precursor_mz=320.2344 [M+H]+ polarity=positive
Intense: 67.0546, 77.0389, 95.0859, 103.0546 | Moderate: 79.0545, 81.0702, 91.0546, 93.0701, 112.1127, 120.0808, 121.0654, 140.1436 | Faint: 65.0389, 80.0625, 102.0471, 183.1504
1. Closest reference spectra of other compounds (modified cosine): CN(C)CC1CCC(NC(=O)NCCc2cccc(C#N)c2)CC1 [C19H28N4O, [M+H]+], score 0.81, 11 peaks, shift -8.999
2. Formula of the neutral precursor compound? C18H29N3O2
3. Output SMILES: CN(C)CC1(CNC(=O)NC(CO)c2ccccc2)CCCC1
4. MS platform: Bruker timsTOF Pro 2
5. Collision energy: 60 eV
6. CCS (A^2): 177.4
